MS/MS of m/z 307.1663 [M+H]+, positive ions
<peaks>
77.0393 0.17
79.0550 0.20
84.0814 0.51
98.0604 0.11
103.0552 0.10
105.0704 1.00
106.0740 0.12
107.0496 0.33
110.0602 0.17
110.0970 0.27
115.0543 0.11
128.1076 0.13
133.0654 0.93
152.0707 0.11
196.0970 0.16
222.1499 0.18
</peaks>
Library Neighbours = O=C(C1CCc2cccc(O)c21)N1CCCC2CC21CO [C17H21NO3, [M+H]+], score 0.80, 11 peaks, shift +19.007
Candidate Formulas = C13H23FN2O5 (-0.2 ppm), C9H19F5N6 (-0.4 ppm), C16H22N2O4 (+3.5 ppm), C15H25F2O2P (+9.8 ppm); 26 CHNOPSFCl formulas within 10 ppm
Formula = C16H22N2O4
Diagnostic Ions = 77.0393 = phenyl
Smiles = C1C(COc2ccccc2)OC(C)(C)CN1C(=O)CC(N)=O
Instrument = Bruker timsTOF Pro 2
Collision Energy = 40 eV
Ccs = 171.3
